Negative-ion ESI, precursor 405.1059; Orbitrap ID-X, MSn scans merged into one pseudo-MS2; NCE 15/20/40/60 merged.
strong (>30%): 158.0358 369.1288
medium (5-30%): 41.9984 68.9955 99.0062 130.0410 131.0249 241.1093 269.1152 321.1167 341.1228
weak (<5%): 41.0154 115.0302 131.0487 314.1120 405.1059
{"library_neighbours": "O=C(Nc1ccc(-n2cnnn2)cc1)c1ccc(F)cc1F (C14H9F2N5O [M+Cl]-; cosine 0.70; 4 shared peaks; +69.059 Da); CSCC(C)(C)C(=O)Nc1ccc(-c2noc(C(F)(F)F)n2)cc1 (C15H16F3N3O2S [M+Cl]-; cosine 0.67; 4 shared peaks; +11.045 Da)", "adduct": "[M+Cl]-", "candidate_formulas": "C15H17F3N6O2 (0.0 ppm), C17H23FN2O4S (+0.7 ppm), C18H27O4PS (-0.7 ppm), C10H23FN8O2S2 (-1.2 ppm), C15H28FO5PS (-3.8 ppm); 51 CHNOPSFCl formulas within 5 ppm", "formula": "C15H17F3N6O2", "fragments": "369.1288 C15H16F3N6O2-, 269.1152 C13H13N6O-, 99.0062 C2H2F3O-, 68.9955 CF3-, 41.9984 CNO-", "neutral_losses": "ClH (hydrogen chloride) to 369.1288", "diagnostic_ions": "41.9984 = cyanate", "rdbe": "9", "smiles": "N1(C(=O)Nc2ccc(-n3cnnn3)cc2)CCCC(OCC(F)(F)F)C1", "name": "N-[4-(1H-1,2,3,4-tetrazol-1-yl)phenyl]-3-(2,2,2-trifluoroethoxy)piperidine-1-carboxamide"}
